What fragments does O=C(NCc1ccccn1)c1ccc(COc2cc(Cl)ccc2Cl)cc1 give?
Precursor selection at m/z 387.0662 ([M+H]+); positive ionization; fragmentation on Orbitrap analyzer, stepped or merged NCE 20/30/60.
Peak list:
above 30% of base peak: 118.0412	226.1101	387.0657
5-30%: 90.0462	107.0602	108.0680	119.0490	208.0996	225.1024
below 5%: 91.0541	92.0493	106.0650	134.0599	198.1152
